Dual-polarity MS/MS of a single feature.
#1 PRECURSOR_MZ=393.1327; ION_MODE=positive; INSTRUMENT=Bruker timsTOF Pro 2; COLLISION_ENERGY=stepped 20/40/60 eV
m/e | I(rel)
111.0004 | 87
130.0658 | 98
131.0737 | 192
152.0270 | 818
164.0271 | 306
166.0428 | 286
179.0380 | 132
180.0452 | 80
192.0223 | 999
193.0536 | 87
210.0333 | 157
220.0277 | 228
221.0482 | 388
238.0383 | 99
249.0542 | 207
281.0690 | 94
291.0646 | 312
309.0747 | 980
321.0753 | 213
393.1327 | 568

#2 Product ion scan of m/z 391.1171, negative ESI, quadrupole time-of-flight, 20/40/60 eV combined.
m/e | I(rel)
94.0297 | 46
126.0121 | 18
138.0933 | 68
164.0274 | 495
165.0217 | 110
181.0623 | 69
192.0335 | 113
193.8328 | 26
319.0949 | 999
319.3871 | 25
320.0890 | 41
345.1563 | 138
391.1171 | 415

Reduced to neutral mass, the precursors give 392.1254 from 393.1327 as [M+H]+, 392.1244 from 391.1171 as [M-H]-.
Question: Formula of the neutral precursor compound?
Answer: C18H21ClN4O4
Question: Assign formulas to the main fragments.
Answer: from the [M+H]+ precursor, 321.0753 C14H14ClN4O3+; 309.0747 C13H14ClN4O3+; 291.0646 C13H12ClN4O2+; 220.0277 C10H7ClN3O+; 111.0004 C6H4Cl+
Question: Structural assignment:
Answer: Cc1c(C(=O)N(CCC(=O)O)C2CCOCC2)nnn1-c1ccccc1Cl
Question: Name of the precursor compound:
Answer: 3-{1-[1-(2-chlorophenyl)-5-methyl-1H-1,2,3-triazol-4-yl]-N-(oxan-4-yl)formamido}propanoic acid
